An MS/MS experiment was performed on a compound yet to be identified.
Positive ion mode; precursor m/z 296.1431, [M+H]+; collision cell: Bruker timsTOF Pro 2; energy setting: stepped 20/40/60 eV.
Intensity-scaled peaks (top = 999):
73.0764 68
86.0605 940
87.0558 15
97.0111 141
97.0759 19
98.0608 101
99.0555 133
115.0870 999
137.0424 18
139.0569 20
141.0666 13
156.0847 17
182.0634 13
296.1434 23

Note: [M+H]+ assumed; M = 296.1431 - 1.0073 = 295.1358 Da.
My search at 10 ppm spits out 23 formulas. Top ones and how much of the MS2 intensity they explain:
C14H21N3O2S +1.3 ppm, 100%
C11H22FN3O3S -2.6 ppm, 99%
C11H19F2N3O4 +5.0 ppm, 100%
Both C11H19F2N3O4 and C14H21N3O2S rationalize the MS/MS pattern to the same extent, and the correct formula is C14H21N3O2S (+1.3 ppm, RDBE 6).
Fragments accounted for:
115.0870 C5H11N2O+, loss of C9H11NOS
99.0555 C4H7N2O+, loss of C10H15NOS
98.0608 C5H8NO+, loss of C9H14N2OS
97.0111 C5H5S+, loss of C9H17N3O2
86.0605 C4H8NO+, loss of C10H14N2OS
The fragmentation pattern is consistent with CC(CNC(=O)N1CCNC(=O)CC1)Cc1cccs1, formula C14H21N3O2S.
